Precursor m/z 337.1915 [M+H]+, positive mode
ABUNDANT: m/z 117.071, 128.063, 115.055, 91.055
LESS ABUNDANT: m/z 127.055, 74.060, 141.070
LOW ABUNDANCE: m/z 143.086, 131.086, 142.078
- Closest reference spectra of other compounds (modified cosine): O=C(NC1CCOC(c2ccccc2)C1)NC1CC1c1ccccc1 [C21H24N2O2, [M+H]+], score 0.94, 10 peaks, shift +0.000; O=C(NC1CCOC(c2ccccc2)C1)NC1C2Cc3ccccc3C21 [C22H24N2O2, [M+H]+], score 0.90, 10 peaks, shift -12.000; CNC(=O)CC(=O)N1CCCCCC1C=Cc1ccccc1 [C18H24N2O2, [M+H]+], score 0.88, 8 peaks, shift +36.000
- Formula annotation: C21H24N2O2
- Neutral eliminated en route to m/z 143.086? C10H14N2O2
- What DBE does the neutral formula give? 11
- In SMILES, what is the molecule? O=C(NCC1Cc2ccccc21)NC1CCOC(c2ccccc2)C1
- Which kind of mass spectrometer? Bruker timsTOF Pro 2
- CE: 60 eV
- CCS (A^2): 181.0
